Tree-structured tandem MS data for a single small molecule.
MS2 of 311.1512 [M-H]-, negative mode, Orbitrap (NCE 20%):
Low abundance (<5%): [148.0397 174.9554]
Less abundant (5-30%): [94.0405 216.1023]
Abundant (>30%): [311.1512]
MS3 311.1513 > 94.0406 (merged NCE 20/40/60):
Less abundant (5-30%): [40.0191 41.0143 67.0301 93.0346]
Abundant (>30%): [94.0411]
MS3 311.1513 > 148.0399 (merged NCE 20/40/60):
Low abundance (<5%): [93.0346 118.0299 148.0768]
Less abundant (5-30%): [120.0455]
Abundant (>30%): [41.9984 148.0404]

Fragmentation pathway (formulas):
C17H19N4O2- -(C13H15NO2)-> C4H4N3-
C17H19N4O2- -(C9H13N3)-> C8H6NO2-
{"formula": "C17H20N4O2", "smiles": "O=C(NCc1cccc(O)c1)C1CCN(c2cnccn2)CC1"}
